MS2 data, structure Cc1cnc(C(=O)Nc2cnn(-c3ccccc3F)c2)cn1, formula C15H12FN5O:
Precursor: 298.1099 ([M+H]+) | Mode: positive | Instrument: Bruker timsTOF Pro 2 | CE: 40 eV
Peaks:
strong (>30%): 93.045
medium (5-30%): 121.040 122.041 66.035 150.065
weak (<5%): 177.078 280.100 204.057 111.056 124.056
CCS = 170.7
